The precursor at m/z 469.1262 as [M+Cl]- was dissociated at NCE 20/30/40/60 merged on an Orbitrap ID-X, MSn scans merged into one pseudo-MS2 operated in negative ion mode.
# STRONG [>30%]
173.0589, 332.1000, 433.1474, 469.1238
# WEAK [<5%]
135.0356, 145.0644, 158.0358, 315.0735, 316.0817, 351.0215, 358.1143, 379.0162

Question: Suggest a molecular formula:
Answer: C21H21F3N4O3
Question: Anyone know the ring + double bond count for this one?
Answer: 12
Question: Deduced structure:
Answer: FC(F)(F)c1cccc(CNc2ccc3nc(C)c(=O)n(CCNC(=O)CO)c3c2)c1
